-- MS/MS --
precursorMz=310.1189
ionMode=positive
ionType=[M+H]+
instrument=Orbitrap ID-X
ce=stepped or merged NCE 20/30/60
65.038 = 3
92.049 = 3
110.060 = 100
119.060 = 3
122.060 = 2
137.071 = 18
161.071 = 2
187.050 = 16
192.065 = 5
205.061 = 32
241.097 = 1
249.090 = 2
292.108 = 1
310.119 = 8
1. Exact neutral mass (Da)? 309.1113
2. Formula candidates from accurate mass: C17H15N3O3 (+0.9 ppm), C10H15N9OS (-1.3 ppm), C9H16F5N3O3 (+1.4 ppm), C14H19ClF3NO (+2.9 ppm); 19 CHNOPSFCl formulas within 5 ppm
3. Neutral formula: C17H15N3O3
4. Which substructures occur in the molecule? amide; methoxy; benzene ring; pyridine; pyrimidine
5. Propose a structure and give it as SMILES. O=C(Nc1ccc(OC)cc1)c1cnc2c(C)cccn2c1=O
